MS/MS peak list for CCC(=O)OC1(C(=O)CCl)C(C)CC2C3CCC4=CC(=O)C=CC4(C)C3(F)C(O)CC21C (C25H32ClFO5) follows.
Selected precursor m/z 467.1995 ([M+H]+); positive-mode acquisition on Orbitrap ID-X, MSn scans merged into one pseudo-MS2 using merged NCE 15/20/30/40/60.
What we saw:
* (121.0644 45) C8H9O+
* (147.0801 55) C10H11O+
* (159.0801 33) C11H11O+
* (263.1425 100)
* (278.1663 55)
* (279.1742 94)
* (355.1458 72) C22H24ClO2+
* (373.1564 44) C22H26ClO3+
